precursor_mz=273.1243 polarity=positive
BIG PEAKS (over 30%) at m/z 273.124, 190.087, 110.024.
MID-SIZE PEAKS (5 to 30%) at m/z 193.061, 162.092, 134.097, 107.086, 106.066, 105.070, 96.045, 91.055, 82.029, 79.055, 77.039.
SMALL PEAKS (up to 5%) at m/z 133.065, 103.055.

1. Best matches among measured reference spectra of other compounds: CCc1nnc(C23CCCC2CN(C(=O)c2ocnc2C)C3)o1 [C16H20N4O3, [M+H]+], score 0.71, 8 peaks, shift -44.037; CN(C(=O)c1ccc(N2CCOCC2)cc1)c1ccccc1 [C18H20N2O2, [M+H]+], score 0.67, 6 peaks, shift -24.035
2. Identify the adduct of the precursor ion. [M+H]+
3. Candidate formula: C15H16N2O3
4. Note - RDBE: 9
5. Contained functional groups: imide
6. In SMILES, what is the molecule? Cc1cc(CN2C(=O)C3C4C=CC(CC4)C3C2=O)no1
7. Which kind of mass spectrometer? Bruker timsTOF Pro 2
8. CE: 20/40/60 eV combined
